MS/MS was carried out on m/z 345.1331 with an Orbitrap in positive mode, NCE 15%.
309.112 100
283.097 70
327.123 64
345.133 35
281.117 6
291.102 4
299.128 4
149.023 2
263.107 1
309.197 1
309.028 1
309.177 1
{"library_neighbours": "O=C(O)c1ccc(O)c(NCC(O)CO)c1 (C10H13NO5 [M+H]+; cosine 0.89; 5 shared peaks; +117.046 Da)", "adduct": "[M+H]+", "candidate_formulas": "C13H13FN10O (+0.1 ppm), C19H20O6 (-0.5 ppm), C18H15F3N4 (+2.7 ppm), C13H26Cl2N2O4 (-3.3 ppm), C16H12N10 (+3.4 ppm); 39 CHNOPSFCl formulas within 5 ppm", "formula": "C19H20O6", "fragments": "327.123 C19H19O5+, 309.112 C19H17O4+, 283.097 C17H15O4+", "neutral_losses": "H2O (water) to 327.123, H4O2 (two waters) to 309.112", "class": "Benzenoids > Tetralins", "smiles": "CC1CC(=O)C2=C(C1)CC(O)C1(O)C2C(=O)c2cccc(O)c2C1O", "name": "Elmycin A"}
